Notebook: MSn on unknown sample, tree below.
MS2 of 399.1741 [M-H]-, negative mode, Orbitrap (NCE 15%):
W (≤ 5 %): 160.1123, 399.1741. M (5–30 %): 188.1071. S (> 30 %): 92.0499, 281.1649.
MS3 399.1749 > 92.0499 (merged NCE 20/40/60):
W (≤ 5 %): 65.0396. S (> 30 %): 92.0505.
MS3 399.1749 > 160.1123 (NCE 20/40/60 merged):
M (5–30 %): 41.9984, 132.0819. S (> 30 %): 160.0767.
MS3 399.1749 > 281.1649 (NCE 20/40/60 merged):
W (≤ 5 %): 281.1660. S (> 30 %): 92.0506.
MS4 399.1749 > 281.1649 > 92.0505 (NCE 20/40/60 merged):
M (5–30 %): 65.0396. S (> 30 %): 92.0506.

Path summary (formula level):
C22H27N2O3S- -(C16H21NO3S)-> C6H6N-
C22H27N2O3S- -(C11H13NO3S)-> C11H14N-
C22H27N2O3S- -(C4H6O2S)-> C18H21N2O- -(C12H15NO)-> C6H6N-
formula	C22H28N2O3S
smiles	CC(C)(C)c1ccc(CN(C(=O)Nc2ccccc2)C2CCS(=O)(=O)C2)cc1
